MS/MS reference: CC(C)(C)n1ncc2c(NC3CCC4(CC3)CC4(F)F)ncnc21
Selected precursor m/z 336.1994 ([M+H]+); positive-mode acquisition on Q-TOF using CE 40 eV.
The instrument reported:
77.0390, 2% [C6H5+]
79.0545, 8% [C6H7+]
81.0701, 3% [C6H9+]
95.0857, 5% [C7H11+]
97.0452, 17% [C6H6F+]
105.0703, 10% [C8H9+]
119.0356, 4% [C5H3N4+]
123.0606, 3% [C8H8F+]
125.0766, 19% [C8H10F+]
136.0623, 100% [C5H6N5+]
230.1404, 17% [C12H16N5+]
240.1243, 3% [C13H14N5+]
260.1316, 20% [C13H15FN5+]
280.1375, 43% [C13H16F2N5+]
Collision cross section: 186.2
